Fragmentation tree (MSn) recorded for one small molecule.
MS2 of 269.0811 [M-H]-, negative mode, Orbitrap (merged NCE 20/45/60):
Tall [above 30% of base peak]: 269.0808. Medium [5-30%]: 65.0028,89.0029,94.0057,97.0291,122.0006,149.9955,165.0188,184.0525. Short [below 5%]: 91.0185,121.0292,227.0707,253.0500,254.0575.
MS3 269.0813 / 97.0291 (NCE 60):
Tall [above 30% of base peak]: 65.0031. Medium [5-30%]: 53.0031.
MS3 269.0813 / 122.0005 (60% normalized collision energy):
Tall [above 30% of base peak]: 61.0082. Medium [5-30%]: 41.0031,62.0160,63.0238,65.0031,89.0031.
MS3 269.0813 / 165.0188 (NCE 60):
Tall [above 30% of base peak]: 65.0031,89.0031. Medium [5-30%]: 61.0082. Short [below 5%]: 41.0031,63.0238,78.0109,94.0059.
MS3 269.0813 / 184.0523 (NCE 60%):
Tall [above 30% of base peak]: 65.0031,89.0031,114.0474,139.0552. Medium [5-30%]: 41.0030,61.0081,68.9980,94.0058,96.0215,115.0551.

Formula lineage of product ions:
C16H13O4-, minus C11H8O2 gives C5H5O2-
C16H13O4-, minus C10H11O gives C6H2O3-
C16H13O4-, minus C8H8 gives C8H5O4-
C16H13O4-, minus C4H5O2 gives C12H8O2-
Question: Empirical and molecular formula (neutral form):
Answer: C16H14O4
Question: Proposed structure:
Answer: COc1cc(O)cc2c1C(=O)CC(c1ccccc1)O2
Question: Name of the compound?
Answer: Alpinetin
